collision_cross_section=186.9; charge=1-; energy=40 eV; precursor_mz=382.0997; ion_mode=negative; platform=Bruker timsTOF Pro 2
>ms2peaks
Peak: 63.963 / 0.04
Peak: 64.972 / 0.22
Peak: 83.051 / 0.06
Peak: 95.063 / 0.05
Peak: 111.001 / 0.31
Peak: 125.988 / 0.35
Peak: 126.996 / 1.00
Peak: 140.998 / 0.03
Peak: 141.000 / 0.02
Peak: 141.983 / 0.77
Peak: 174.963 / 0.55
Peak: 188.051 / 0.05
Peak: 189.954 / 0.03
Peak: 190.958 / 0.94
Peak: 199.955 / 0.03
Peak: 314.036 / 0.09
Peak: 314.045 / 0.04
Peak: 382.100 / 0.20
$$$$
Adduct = [M-H]-
Precursor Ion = C17H21ClN3O3S-
Fragments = 314.036 C12H13ClN3O3S-; 190.958 C6H4ClO3S-; 174.963 C6H4ClO2S-; 126.996 C6H4ClO-; 111.001 C6H4Cl-; 95.063 C5H7N2-; 83.051 C5H7O-; 64.972 HO2S-
Formula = C17H22ClN3O3S
Rdbe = 8
Smiles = Cn1nc(C)cc1CNS(=O)(=O)c1cc(Cl)ccc1OCC1CCC1
